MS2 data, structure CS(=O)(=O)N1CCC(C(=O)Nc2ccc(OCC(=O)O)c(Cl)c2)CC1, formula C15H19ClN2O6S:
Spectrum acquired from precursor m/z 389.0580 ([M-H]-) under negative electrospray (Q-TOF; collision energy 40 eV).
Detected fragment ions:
140.9980 | 0.02
167.9846 | 0.08 (C7H3ClNO2-)
208.0538 | 0.02 (C11H11ClNO-)
253.0766 | 0.10
275.0995 | 0.02
331.0527 | 1.00 (C13H16ClN2O4S-)
